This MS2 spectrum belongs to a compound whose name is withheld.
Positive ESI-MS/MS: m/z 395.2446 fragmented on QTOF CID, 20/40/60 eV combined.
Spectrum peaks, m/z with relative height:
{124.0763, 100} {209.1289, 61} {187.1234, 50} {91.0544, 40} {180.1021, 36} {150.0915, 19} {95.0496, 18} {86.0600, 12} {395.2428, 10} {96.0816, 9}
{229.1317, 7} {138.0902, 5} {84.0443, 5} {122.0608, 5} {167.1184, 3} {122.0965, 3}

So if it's [M+H]+, the molecule itself is 395.2446 - 1.0073 = 394.2373 Da.
Note: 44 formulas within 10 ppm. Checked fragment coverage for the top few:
C23H30N4O2 +1.1 ppm, 100%
C20H31FN4O3 -1.8 ppm, 100%
C21H35N2O3P -3.1 ppm, 100%
Rather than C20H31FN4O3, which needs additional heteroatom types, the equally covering C23H30N4O2 is selected (+1.1 ppm, RDBE 11).
Annotated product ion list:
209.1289 C11H17N2O2+, loss of C12H14N2
187.1234 C12H15N2+, loss of C11H16N2O2
180.1021 C10H14NO2+, loss of C13H17N3
150.0915 C9H12NO+, loss of C14H19N3O
124.0763 C7H10NO+, loss of C16H21N3O
95.0496 C6H7O+, loss of C17H24N4O
91.0544 C7H7+, loss of C16H24N4O2; benzyl/tropylium
Identified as Cc1nn(Cc2ccccc2)c(C)c1C1COCCN1C(=O)C=C1CCNCC1 (molecular formula C23H30N4O2).
